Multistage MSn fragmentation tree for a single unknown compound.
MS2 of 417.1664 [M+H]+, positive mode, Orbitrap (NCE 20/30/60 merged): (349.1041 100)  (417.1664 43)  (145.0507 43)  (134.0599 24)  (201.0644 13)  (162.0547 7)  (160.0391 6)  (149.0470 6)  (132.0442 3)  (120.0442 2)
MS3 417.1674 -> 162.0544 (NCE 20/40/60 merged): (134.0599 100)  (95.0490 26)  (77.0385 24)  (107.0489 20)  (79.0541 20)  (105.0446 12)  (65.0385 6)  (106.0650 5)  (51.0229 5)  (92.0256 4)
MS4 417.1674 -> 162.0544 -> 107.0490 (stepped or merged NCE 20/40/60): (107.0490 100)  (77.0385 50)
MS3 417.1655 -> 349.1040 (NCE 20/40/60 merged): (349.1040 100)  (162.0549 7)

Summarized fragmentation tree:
C22H21N6O3+ -(C13H13N5O)-> C9H8NO2+ -(C2HNO)-> C7H7O+
C22H21N6O3+ -(C5H8)-> C17H13N6O3+
State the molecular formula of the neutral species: C22H20N6O3
Proposed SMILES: O=C1COc2ccccc2N1Cc1nc(-c2ccc3c(c2)nnn3C2CCCC2)no1
